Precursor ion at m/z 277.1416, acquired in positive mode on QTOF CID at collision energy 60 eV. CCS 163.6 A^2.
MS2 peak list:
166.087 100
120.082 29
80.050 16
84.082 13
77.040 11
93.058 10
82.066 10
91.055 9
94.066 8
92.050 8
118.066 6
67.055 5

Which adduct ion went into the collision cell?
[M+H]+
Formula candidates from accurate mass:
C14H19F3O2 (+2.2 ppm), C12H16N6O2 (+3.1 ppm), C9H20ClF3N4 (+5.3 ppm); 17 CHNOPSFCl formulas within 10 ppm
Predicted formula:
C12H16N6O2
Deduce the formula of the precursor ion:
C12H17N6O2+
Predicted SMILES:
CCOC(=O)C1CCCN(c2ccc3nnnn3n2)C1
